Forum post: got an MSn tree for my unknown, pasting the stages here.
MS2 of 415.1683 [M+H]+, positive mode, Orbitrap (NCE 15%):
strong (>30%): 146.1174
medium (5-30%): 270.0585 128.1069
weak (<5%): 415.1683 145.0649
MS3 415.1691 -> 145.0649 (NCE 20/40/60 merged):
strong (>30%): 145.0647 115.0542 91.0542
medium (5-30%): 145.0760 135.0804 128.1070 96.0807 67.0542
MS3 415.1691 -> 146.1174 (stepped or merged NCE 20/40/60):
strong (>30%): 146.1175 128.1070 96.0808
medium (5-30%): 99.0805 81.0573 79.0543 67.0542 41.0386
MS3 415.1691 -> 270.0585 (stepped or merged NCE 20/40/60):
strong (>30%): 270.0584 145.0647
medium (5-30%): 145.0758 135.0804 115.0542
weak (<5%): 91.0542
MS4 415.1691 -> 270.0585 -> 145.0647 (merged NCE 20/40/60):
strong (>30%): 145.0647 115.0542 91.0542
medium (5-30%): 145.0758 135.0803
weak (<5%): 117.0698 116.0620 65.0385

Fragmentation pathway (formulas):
C22H27N2O4S+ -(C12H18N2O3S)-> C10H9O+
C22H27N2O4S+ -(C15H11NO2S)-> C7H16NO2+
C22H27N2O4S+ -(C7H15NO2)-> C15H12NO2S+ -(C5H3NOS)-> C10H9O+
Q: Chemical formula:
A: C22H26N2O4S
Q: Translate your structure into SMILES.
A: COCC1(O)CCN(C(=O)c2ccsc2NC(=O)c2ccc3c(c2)CCC3)CC1
